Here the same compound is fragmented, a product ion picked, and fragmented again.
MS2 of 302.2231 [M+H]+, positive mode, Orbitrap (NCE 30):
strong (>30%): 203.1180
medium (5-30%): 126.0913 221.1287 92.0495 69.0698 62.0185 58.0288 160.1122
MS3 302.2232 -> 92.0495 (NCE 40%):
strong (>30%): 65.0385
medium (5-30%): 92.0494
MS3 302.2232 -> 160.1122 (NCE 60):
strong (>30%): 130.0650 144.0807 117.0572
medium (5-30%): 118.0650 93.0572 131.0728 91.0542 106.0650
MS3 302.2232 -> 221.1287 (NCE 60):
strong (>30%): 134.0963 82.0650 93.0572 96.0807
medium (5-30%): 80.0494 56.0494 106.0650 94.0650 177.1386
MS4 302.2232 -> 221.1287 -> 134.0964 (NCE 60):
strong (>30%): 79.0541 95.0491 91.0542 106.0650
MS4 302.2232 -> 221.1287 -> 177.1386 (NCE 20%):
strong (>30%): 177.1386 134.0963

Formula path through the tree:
C18H28N3O+ -(C12H22N2O)-> C6H6N+
C18H28N3O+ -(C7H14N2O)-> C11H14N+
Formula	C18H27N3O
Smiles	C1CCC(N(C)C(=O)N2CCC(Cc3cccnc3)CC2)C1
